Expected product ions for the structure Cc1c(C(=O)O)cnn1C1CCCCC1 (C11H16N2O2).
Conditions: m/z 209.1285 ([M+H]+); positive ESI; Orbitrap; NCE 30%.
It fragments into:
m/z, norm. int., ion
55.0543, 34, C4H7+
83.0607, 11, C4H7N2+
83.0857, 43, C6H11+
109.0400, 3, C5H5N2O+
127.0506, 100, C5H7N2O2+
209.1296, 3, C11H17N2O2+
